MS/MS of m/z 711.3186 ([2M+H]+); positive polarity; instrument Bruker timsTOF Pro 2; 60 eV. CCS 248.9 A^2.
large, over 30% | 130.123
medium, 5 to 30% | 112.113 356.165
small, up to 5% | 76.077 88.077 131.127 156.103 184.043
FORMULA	C16H25N3O4S
SMILES	S(C)(=O)(=O)Nc1cccc(CNC(=O)N2CC(C)OC(CC)C2)c1
